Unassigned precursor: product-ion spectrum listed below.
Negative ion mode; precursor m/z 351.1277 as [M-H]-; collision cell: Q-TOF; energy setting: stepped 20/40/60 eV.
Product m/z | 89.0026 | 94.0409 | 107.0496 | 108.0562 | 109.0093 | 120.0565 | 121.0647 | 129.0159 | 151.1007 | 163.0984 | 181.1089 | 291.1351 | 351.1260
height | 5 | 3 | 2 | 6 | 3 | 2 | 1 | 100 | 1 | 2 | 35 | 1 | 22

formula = C16H18F2N4O3
groups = amide, benzene ring, aryl fluoride
smiles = n1cn[nH]c1C1CCOC1CN(C)C(=O)COc1ccc(F)cc1F
